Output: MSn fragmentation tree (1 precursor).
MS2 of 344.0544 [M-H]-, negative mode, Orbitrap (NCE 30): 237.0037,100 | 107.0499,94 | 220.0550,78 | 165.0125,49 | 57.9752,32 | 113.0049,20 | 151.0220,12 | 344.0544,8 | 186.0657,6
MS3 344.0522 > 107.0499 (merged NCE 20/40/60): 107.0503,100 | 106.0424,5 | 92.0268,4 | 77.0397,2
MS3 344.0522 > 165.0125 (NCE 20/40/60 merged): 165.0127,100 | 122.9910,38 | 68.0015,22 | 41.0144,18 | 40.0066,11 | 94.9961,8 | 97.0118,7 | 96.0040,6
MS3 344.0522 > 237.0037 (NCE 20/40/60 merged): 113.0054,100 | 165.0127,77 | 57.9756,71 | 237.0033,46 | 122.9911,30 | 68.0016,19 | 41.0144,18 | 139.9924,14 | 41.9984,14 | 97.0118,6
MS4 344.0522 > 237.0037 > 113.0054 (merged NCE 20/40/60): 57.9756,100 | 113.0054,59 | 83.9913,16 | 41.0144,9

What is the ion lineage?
C16H14N3O2S2- -(C9H7N3OS2)-> C7H7O-
{"formula": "C16H15N3O2S2", "smiles": "c1cc(C)ccc1OCc1nnc(NC(=O)Cc2cccs2)s1"}
